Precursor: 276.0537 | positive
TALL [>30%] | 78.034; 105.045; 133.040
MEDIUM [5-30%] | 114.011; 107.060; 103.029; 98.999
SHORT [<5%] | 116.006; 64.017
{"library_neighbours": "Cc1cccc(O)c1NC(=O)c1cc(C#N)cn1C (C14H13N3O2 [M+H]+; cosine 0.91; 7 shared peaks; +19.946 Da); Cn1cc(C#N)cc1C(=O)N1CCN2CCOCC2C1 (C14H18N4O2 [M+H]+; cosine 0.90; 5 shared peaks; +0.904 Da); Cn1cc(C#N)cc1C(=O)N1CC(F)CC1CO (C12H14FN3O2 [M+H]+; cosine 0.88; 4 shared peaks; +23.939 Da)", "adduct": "[M+H]+", "formula": "C13H10ClN3O2", "fragments": "133.040 C7H5N2O+, 114.011 C5H5ClN+, 107.060 C6H7N2+, 105.045 C6H5N2+, 78.034 C5H4N+", "smiles": "Cn1cc(C#N)cc1C(=O)Nc1ccc(Cl)cc1O", "name": "N-(4-chloro-2-hydroxyphenyl)-4-cyano-1-methyl-1H-pyrrole-2-carboxamide", "instrument": "Bruker timsTOF Pro 2", "collision_energy": "60 eV", "ccs": "165.7"}
